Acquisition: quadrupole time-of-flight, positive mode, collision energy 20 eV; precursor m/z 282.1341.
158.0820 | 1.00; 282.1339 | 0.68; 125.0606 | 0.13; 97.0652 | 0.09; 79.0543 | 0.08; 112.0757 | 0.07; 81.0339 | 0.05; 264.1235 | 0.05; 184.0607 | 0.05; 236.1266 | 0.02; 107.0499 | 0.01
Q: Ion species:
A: [M+H]+
Q: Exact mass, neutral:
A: 281.1263
Q: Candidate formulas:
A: C14H19NO5 (+1.8 ppm), C15H20FNOS (+6.6 ppm), C12H16FN5O2 (-7.0 ppm), C13H20N3O2P (-8.9 ppm); 15 CHNOPSFCl formulas within 10 ppm
Q: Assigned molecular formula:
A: C14H19NO5
Q: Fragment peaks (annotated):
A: 264.1235 C14H18NO4+; 184.0607 C8H10NO4+; 158.0820 C7H12NO3+; 125.0606 C7H9O2+; 112.0757 C6H10NO+; 97.0652 C6H9O+; 81.0339 C5H5O+; 79.0543 C6H7+
Q: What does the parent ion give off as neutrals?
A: H2O (water) to 264.1235
Q: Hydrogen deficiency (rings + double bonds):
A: 6
Q: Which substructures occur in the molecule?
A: carboxylic acid, amide, pyrrolidine
Q: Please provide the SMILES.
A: O=C(C1CC2CCC1O2)N1CC2CCOC2(C(=O)O)C1
